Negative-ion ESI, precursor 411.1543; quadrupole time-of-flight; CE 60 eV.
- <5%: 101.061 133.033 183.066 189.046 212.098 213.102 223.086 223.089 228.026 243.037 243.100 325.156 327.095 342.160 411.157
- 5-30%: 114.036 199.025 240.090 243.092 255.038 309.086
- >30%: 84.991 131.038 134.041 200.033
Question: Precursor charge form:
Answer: [M-H]-
Question: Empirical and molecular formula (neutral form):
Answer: C20H23F3N2O4
Question: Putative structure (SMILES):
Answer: O=C(c1cc2ccc(OC(F)(F)F)cc2[nH]1)N1CCC(OC2CCOCC2)CC1
